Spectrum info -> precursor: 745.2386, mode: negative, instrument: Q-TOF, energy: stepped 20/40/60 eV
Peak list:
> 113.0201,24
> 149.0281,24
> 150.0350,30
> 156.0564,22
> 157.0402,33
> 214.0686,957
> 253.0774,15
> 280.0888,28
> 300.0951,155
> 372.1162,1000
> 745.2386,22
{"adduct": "[2M-H]-", "formula": "C19H17F2N3O3", "groups": "carboxylic acid, amide, benzene ring, pyridine, aryl fluoride", "smiles": "O=C(O)CCN(Cc1cccc(F)c1F)C(=O)Cc1c[nH]c2ncccc12"}
